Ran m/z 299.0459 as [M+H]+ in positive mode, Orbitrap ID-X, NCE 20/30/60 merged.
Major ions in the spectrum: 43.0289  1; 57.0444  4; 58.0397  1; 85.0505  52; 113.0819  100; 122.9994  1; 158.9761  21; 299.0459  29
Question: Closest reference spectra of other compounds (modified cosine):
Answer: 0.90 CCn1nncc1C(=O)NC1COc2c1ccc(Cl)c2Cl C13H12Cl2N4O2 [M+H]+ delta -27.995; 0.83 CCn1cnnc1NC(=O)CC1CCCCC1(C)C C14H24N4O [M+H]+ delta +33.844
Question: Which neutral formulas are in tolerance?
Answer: C13H9F3N2OS (-0.5 ppm), C12H12Cl2N4O (-0.6 ppm), C7H9ClF2N6O3 (-2.2 ppm), C17H11ClO3 (-3.5 ppm), C8H13ClFN4O3P (-3.9 ppm); 34 CHNOPSFCl formulas within 5 ppm
Question: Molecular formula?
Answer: C12H12Cl2N4O
Question: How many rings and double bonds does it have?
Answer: 8
Question: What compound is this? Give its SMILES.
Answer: CCn1cnnc1NC(=O)Cc1ccc(Cl)c(Cl)c1
